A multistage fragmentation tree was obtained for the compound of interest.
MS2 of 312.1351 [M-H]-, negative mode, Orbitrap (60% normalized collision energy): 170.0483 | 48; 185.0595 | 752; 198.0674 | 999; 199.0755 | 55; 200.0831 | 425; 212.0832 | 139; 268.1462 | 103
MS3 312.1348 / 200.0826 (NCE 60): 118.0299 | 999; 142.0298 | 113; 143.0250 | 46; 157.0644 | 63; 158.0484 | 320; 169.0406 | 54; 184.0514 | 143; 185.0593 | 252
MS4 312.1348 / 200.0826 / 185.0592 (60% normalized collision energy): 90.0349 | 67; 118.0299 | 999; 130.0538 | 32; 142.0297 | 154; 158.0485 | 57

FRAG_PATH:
C17H18N3O3-, minus C6H8O2 gives C11H10N3O-, minus CH3 gives C10H7N3O-
{"formula": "C17H19N3O3", "smiles": "c1cc(OC)ccc1-c1cc(N2CCCC(C(=O)O)C2)ncn1"}
